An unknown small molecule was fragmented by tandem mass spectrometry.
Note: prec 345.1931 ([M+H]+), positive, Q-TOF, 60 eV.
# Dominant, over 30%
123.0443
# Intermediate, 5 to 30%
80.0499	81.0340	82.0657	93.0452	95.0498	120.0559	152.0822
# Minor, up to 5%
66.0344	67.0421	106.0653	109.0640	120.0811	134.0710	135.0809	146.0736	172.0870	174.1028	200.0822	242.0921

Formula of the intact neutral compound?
C18H24N4O3
Substructures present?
amide, methoxy, piperidine, furan, pyrimidine
Output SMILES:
COCc1nccc(N2CCC(NC(=O)c3cc(C)oc3C)CC2)n1
